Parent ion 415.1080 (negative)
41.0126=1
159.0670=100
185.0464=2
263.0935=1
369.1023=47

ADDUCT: [M+HCOO]-
NEUTRAL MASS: 370.1100
FORMULA: C18H18N4O3S
FRAGMENTS: 369.1023 C18H17N4O3S-; 159.0670 C8H7N4-
SMILES: CC(C)S(=O)(=O)c1ccccc1C(=O)Nc1cccc(-c2ncn[nH]2)c1
INSTRUMENT: Orbitrap ID-X
COLLISION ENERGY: NCE 20
